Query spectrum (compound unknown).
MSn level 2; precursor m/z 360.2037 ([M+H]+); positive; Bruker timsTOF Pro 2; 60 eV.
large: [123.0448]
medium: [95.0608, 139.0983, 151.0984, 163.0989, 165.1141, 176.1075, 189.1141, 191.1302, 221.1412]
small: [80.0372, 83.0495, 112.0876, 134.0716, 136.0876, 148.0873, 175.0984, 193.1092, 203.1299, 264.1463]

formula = C18H25N5O3
smiles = Cc1cc(C)c(C(=O)NC2CCOCC2Nc2cc(N(C)C)ncn2)o1
